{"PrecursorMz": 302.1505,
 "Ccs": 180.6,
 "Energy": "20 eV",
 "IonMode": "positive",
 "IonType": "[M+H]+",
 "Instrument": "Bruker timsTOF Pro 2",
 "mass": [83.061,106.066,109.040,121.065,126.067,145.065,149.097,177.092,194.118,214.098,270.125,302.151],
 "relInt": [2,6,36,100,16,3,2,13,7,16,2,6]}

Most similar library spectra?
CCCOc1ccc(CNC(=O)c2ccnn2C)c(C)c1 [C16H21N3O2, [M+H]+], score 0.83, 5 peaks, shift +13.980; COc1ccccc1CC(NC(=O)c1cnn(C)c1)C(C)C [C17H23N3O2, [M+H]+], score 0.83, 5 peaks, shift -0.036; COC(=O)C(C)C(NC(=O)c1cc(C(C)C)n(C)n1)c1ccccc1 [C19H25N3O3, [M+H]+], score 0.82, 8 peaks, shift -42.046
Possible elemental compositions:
C9H25ClN5O2P (-0.7 ppm), C10H25Cl2N5O (-1.3 ppm), C16H19N3O3 (+1.9 ppm), C10H24ClN3O5 (+9.2 ppm), C9H24N3O6P (+9.8 ppm); 30 CHNOPSFCl formulas within 10 ppm
Elemental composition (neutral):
C16H19N3O3
Candidate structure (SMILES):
COC(=O)C(C)C(NC(=O)c1cn[nH]c1C)c1ccccc1
